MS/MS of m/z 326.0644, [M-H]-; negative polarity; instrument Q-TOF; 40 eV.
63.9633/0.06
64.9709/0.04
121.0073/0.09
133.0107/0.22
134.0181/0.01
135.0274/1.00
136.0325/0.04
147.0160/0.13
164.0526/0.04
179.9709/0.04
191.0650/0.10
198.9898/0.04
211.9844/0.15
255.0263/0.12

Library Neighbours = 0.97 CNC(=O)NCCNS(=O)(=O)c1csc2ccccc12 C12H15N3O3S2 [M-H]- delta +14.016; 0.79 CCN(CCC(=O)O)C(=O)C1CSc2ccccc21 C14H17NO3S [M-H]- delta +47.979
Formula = C13H17N3O3S2
Fragments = 255.0263 C10H11N2O2S2-, 211.9844 C8H6NO2S2-, 198.9898 C8H7O2S2-, 135.0274 C8H7S-, 133.0107 C8H5S-, 121.0073 C2H5N2O2S-, 64.9709 HO2S-, 63.9633 O2S-
Smiles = CCNC(=O)NCCNS(=O)(=O)c1csc2ccccc12
